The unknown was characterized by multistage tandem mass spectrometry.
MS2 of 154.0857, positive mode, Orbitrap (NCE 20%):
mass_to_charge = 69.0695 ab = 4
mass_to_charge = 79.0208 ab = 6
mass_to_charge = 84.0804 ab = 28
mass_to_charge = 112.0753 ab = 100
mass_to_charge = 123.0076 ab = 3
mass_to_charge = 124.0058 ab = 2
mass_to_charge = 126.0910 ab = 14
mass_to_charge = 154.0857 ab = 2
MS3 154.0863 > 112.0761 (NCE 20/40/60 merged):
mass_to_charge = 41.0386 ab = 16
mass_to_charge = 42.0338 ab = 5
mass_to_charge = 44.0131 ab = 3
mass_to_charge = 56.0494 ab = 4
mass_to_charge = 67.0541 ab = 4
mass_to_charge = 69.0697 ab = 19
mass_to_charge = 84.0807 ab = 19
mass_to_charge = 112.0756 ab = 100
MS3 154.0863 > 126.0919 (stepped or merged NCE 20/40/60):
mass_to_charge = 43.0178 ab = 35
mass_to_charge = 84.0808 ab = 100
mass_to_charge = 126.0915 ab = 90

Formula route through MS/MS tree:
C8H12NO2+ -(C2H2O)-> C6H10NO+
C8H12NO2+ -(CO)-> C7H12NO+
Which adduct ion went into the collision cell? [M+H-H2O]+. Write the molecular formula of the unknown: C8H13NO3. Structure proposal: CC(=O)N1CCCC(C(=O)O)C1.
